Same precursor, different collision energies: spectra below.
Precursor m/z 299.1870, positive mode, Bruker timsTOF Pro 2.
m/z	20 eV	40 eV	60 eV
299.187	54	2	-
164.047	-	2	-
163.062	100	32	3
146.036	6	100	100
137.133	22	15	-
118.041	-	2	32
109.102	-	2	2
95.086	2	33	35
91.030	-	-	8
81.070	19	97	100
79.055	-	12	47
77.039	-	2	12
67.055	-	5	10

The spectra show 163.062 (C7H7N4O+) as the strongest signal at low energy, with 81.070 (C6H9+) taking its place at high energy.
- Give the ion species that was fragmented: [M+H]+
- Which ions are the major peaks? 163.062 C7H7N4O+; 146.036 C7H4N3O+; 137.133 C10H17+; 118.041 C6H4N3+; 95.086 C7H11+; 81.070 C6H9+; 79.055 C6H7+; 67.055 C5H7+
- Give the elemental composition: C17H22N4O
- Proposed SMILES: CC1(C)C2CCC1(C)C(NC(=O)c1cn3cccnc3n1)C2
